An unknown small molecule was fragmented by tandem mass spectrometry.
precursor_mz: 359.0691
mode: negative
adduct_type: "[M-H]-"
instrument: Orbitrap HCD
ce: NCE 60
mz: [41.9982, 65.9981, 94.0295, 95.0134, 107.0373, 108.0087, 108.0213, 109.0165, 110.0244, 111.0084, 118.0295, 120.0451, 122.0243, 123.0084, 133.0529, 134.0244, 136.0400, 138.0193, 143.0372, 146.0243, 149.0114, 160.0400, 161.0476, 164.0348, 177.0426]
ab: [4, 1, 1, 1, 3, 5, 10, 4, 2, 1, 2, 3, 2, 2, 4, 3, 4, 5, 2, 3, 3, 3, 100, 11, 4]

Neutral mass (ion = [M-H]-): 359.0691 + 1.0073 = 360.0764 Da.
Formula: C17H16N2O5S, -4.5 ppm, RDBE 11 (one of 70 candidates at 5 ppm).
Product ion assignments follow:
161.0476 C9H7NO2-, loss of C8H8NO3S
136.0400 C7H6NO2-, loss of C10H9NO3S
133.0529 C8H7NO-, loss of C9H8NO4S
41.9982 CNO-, loss of C16H15NO4S; cyanate
Suggested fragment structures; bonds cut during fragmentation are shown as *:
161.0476 *c1ccc2c(c1)NC(=O)C(C)O2
133.0529 *N1CCOc2ccccc21
Everything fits CC1Oc2ccc(S(=O)(=O)N3CCOc4ccccc43)cc2NC1=O, a C17H16N2O5S molecule.
